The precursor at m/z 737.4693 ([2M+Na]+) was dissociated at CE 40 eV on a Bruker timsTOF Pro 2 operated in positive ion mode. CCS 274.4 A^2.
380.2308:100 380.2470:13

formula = C21H31N3O2
